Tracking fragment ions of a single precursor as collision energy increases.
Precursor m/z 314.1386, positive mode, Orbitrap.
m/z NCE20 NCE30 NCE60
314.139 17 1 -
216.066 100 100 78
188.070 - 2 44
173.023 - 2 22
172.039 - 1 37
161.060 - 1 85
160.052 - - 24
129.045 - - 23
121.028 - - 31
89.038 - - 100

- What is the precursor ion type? [M+H]+
- Formula: C18H19NO4
- Annotated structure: O=C(c1cc(=O)c2ccccc2o1)N1CCOC12CCCCC2
